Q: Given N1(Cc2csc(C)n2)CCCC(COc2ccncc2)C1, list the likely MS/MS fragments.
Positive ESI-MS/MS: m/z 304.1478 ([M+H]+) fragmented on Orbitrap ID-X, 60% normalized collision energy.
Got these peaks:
n | mz | relative abundance [%] | ion
:-: | :-: | :-: | :-:
1 | 44.9795 | 2.2 | 
2 | 70.9950 | 26.3 | 
3 | 112.0216 | 100.0 | C5H6NS+
4 | 130.0322 | 6.7 | 
5 | 155.0639 | 7.4 | C7H11N2S+
6 | 209.1111 | 10.3 | C11H17N2S+
